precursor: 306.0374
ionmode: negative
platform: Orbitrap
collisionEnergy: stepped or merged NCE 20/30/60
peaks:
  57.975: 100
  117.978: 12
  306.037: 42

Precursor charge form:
[M-H]-
Mass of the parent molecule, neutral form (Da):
307.0449
Possible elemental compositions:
C18H7F2NO2 (+0.6 ppm), C13H13N3O2S2 (-0.8 ppm), C21H6FNO (+4.3 ppm); 37 CHNOPSFCl formulas within 5 ppm
Give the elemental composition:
C13H13N3O2S2
Which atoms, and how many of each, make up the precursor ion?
C13H12N3O2S2-
Product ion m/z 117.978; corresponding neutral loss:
C10H8N2O2
In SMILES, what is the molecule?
O=c1[nH]c2ccccc2c(=O)n1CCSC1=NCCS1
